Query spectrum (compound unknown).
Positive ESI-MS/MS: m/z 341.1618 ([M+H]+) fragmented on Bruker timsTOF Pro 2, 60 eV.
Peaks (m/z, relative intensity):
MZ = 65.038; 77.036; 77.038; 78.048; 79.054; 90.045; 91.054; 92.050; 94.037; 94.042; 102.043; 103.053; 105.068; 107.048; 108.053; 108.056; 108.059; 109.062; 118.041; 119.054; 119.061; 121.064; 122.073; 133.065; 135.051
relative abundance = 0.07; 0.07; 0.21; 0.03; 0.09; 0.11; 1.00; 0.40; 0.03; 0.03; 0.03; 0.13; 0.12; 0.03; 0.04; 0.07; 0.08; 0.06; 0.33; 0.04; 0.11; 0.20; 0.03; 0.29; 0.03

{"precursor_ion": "C18H21N4O3+", "fragments": "118.041 C6H4N3+, 92.050 C6H6N+, 91.054 C7H7+", "formula": "C18H20N4O3", "groups": "alcohol, methoxy, secondary amine, benzene ring, pyridine", "smiles": "c1(-c2cc(C)ccn2)noc(CNC(CO)c2ccccc2OC)n1"}
